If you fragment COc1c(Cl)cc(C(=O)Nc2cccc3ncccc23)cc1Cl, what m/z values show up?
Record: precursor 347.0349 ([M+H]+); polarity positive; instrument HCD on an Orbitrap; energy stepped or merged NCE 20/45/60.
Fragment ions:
mass <- c(347.0345, 144.0679, 202.9659, 146.0597, 332.0111, 117.0569, 171.0552)
intensity <- c(1.00, 0.68, 0.25, 0.21, 0.12, 0.03, 0.02)
